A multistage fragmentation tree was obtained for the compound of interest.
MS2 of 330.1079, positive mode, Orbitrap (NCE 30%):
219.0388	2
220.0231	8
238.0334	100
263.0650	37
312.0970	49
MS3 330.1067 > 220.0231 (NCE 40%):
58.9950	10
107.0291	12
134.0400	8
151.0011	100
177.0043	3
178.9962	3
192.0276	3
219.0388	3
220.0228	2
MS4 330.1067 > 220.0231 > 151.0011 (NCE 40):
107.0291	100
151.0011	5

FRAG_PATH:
C17H17FN3OS+ -(C6H10N2)-> C11H7FNOS+
Note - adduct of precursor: [M+H]+. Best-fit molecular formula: C17H16FN3OS. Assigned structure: Cc1nc(C(=O)NCCn2cccc2)c(-c2ccc(F)cc2)s1. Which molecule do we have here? 5-(4-fluorophenyl)-2-methyl-N-[2-(1H-pyrrol-1-yl)ethyl]-1,3-thiazole-4-carboxamide.
